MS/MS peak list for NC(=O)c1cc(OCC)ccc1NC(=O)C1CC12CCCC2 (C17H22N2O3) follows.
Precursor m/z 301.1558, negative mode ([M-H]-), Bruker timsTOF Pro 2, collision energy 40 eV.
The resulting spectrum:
107.038 74
117.046 20
132.033 100
134.025 18
139.076 11
150.044 85
159.020 13
161.072 3
173.035 15
177.030 24
225.067 3
229.111 12
239.119 13
253.098 22
254.106 87
255.113 49
272.117 28
283.145 3
